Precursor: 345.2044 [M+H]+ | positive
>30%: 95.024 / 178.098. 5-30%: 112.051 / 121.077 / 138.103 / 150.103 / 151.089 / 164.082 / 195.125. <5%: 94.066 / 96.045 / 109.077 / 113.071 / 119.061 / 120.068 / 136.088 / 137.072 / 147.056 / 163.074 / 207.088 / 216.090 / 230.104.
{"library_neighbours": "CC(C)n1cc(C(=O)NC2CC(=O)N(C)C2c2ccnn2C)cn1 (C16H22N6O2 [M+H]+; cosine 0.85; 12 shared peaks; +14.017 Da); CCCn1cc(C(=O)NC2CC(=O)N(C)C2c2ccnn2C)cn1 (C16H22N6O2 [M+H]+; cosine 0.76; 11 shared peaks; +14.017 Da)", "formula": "C17H24N6O2", "smiles": "CN1C(=O)CC(NC(=O)c2cnn(C(C)(C)C)c2)C1c1ccnn1C", "instrument": "Bruker timsTOF Pro 2", "collision_energy": "40 eV", "ccs": "194.3"}
